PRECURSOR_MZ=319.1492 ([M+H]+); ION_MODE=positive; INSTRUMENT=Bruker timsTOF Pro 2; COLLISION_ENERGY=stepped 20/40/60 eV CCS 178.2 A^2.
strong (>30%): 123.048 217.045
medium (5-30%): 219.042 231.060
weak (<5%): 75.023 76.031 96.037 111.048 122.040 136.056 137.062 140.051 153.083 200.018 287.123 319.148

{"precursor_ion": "C14H24FN2O3S+", "formula": "C14H23FN2O3S", "groups": "methoxy, aniline nitrogen, sulfonamide, benzene ring, aryl fluoride", "smiles": "CNS(=O)(=O)c1ccc(NCC(OC)C(C)(C)C)c(F)c1", "name": "3-fluoro-4-[(2-methoxy-3,3-dimethylbutyl)amino]-N-methylbenzene-1-sulfonamide"}
